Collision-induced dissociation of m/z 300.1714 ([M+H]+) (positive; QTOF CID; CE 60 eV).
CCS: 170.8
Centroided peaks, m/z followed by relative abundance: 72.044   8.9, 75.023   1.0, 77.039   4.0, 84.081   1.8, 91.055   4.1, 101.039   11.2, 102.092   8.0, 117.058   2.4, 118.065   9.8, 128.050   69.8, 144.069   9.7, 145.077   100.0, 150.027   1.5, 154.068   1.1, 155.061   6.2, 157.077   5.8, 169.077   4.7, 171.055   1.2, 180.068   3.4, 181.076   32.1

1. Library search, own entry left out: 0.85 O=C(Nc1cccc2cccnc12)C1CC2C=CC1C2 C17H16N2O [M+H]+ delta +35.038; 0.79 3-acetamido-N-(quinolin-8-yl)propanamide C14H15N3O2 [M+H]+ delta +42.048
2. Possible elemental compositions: C9H23ClFN7O (+1.5 ppm), C17H21N3O2 (+2.5 ppm), C13H27ClFNO3 (-7.4 ppm); 22 CHNOPSFCl formulas within 10 ppm
3. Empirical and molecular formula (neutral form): C17H21N3O2
4. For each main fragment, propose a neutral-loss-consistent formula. 181.076 C12H9N2+; 145.077 C9H9N2+; 128.050 C9H6N+
5. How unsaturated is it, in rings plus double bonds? 9
6. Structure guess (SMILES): CC(C)(C)C(=O)NCCC(=O)Nc1cccc2cccnc12
